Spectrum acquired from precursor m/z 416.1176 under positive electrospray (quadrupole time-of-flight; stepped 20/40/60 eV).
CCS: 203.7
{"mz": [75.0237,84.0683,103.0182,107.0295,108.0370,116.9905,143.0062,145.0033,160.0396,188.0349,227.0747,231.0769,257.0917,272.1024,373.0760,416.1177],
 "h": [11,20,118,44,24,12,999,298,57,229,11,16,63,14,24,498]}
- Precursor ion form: [M+H]+
- Formula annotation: C21H19ClFN3O3
- Output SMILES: CN1C(=O)c2ccc(C(=O)N3CCN(Cc4c(F)cccc4Cl)CC3)cc2C1=O
